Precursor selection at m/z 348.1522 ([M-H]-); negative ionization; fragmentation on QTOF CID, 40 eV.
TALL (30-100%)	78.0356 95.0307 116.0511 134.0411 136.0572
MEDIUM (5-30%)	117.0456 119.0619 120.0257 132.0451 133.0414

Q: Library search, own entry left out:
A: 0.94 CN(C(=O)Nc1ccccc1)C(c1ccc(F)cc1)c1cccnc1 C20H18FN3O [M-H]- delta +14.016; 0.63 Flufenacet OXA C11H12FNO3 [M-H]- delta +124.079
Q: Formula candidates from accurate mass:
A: C21H20FN3O (+1.2 ppm), C14H28N3O3PS (+1.7 ppm), C15H22F3N3O3 (-5.3 ppm), C15H25ClFN3O3 (+7.5 ppm), C10H26Cl2FN7O (+10.0 ppm); 50 CHNOPSFCl formulas within 10 ppm
Q: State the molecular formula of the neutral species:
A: C21H20FN3O
Q: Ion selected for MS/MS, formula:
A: C21H19FN3O-
Q: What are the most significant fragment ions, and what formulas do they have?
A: 136.0572 C8H7FN-, 116.0511 C8H6N-, 95.0307 C6H4F-
Q: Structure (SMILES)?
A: Cc1ccccc1NC(=O)N(C)C(c1ccc(F)cc1)c1cccnc1
